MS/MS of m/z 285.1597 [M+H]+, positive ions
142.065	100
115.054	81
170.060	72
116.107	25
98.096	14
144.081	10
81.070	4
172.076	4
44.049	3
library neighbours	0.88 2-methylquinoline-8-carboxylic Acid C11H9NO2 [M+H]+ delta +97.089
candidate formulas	C17H20N2O2 (-0.2 ppm), C8H22FN6O2P (-0.6 ppm), C9H22ClFN6O (-1.2 ppm), C9H24N4O4S (+2.1 ppm), C12H21ClN6 (+2.8 ppm); 12 CHNOPSFCl formulas within 5 ppm
formula	C17H20N2O2
fragments	170.060 C11H8NO+; 142.065 C10H8N+; 116.107 C6H14NO+
smiles	Cc1c(C(=O)N2CCCCC2CO)cnc2ccccc12
instrument	Orbitrap ID-X
collision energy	NCE 60
